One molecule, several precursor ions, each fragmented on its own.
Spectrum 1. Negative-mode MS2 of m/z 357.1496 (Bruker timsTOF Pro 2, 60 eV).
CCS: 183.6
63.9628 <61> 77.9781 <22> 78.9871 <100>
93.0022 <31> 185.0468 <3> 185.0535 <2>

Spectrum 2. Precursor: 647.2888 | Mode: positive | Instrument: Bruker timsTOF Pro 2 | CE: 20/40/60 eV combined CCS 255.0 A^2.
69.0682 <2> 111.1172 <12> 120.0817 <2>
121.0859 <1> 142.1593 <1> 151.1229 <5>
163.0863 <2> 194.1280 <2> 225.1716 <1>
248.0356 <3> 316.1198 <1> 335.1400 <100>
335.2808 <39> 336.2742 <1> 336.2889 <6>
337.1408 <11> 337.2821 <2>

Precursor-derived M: 312.1514 from 357.1496 as [M+HCOO]-, 312.1498 from 647.2888 as [2M+Na]+.
Formula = C15H24N2O3S
Fragments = from the [M+HCOO]- precursor, 93.0022 C2H5O2S-, 78.9871 CH3O2S-, 77.9781 CH2O2S-, 63.9628 O2S-
Smiles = CCC(C)(C)NC(=O)NC(CS(C)(=O)=O)c1ccccc1
